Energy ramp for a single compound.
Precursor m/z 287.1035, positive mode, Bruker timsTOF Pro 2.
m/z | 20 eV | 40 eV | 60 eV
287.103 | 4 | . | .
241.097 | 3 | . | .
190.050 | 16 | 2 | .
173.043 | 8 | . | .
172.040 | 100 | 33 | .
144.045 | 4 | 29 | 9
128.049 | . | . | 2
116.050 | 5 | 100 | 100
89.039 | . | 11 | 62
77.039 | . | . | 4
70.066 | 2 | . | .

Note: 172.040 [C10H6NO2+] is the top peak at low CE, replaced by 116.050 [C8H6N+] once the energy is high.
Adduct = [M+H]+
Fragments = 172.040 C10H6NO2+; 144.045 C9H6NO+; 116.050 C8H6N+
Formula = C15H14N2O4
Smiles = O=C(O)CN(C(=O)c1coc(-c2ccccc2)n1)C1CC1
Name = 2-[N-cyclopropyl-1-(2-phenyl-1,3-oxazol-4-yl)formamido]acetic acid
